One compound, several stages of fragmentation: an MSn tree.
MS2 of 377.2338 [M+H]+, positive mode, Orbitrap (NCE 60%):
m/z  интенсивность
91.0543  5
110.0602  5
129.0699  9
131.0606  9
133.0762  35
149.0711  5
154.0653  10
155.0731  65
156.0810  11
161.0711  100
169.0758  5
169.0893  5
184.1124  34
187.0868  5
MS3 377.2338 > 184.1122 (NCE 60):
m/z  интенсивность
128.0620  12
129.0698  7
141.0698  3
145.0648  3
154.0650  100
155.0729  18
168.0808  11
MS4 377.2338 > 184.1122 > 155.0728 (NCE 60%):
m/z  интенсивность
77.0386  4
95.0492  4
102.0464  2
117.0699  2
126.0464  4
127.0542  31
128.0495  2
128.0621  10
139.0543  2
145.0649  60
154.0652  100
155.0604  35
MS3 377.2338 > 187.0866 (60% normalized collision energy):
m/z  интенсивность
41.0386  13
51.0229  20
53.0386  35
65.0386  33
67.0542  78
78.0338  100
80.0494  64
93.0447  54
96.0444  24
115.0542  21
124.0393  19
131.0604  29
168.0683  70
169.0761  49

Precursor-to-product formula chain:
C23H29N4O+ -(C10H15N3O)-> C13H14N+ -(C2H5)-> C11H9N+
C23H29N4O+ -(C12H18N2)-> C11H11N2O+
What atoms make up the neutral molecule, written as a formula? C23H28N4O
Compound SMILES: c1ccnc(N2CCC(c3c[nH]c4c(CC)cccc34)CC2)c1C(=O)N(C)C
